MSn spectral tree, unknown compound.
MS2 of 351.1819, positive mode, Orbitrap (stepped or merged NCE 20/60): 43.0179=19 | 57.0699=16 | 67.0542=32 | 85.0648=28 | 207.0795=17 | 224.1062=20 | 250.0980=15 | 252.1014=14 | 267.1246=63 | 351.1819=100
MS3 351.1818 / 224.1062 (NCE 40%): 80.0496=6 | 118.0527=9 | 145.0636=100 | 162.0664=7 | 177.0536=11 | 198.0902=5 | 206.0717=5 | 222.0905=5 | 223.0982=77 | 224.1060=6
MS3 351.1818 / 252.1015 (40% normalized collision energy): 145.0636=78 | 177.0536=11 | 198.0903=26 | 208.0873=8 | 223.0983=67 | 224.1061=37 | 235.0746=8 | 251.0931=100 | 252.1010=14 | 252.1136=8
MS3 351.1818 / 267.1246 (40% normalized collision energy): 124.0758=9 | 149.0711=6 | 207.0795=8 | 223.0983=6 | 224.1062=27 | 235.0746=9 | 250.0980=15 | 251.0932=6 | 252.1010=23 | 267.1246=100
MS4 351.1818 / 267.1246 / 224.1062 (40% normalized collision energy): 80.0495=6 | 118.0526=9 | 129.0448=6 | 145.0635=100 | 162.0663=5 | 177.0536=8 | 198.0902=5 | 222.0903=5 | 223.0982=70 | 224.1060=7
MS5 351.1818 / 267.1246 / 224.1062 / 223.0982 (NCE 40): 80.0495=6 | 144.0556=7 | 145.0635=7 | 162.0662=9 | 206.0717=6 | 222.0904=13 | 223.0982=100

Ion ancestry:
C20H23N4O2+, minus C5H8O gives C15H15N4O+
- Which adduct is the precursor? [M+H]+
- Which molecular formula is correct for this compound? C20H22N4O2
- Tentative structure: COc1cccc(Nc2nc(NCC3CCCO3)c3ccccc3n2)c1
